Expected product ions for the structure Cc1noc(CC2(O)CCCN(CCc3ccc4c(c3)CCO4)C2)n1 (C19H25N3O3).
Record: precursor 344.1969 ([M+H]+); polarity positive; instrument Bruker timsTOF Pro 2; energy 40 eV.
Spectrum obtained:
91.055 6 C7H7+
107.049 3 C7H7O+
119.086 7 C9H11+
132.058 3
147.081 100 C10H11O+
Collision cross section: 180.4
